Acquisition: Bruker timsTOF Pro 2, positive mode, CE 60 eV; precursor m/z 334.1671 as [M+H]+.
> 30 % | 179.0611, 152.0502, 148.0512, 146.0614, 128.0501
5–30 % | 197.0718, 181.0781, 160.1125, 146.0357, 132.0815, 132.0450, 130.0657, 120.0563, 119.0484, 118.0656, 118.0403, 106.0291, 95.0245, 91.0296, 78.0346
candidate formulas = C19H19N5O (+2.6 ppm), C15H24FNO6 (+3.2 ppm), C11H23F4N5S (-3.6 ppm), C9H25FN5O5P (+6.3 ppm), C11H26F2N3O4P (-9.2 ppm); 36 CHNOPSFCl formulas within 10 ppm
formula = C19H19N5O
fragments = 179.0611 C12H7N2+; 152.0502 C11H6N+; 146.0614 C9H8NO+; 132.0450 C8H6NO+; 128.0501 C9H6N+; 118.0656 C8H8N+; 106.0291 C6H4NO+; 78.0346 C5H4N+
rdbe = 13
smiles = CC1CCCN(C(=O)c2ccc(-n3cncn3)nc2)c2ccccc21
